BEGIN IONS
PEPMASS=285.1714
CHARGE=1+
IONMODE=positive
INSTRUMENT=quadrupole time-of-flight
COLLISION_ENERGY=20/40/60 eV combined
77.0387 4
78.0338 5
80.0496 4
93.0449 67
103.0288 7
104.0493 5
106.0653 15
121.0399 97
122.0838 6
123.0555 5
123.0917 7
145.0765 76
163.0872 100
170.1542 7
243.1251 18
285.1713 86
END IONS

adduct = [M+H]+
fragments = 243.1251 C13H15N4O+; 163.0872 C9H11N2O+; 145.0765 C9H9N2+; 123.0917 C7H11N2+; 121.0399 C6H5N2O+; 106.0653 C7H8N+; 103.0288 C6H3N2+; 93.0449 C5H5N2+
neutral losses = C3H6 (propene) to 243.1251
formula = C16H20N4O
rdbe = 9
smiles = CC(C)Nc1ncccc1C(=O)NC(C)c1ccncc1
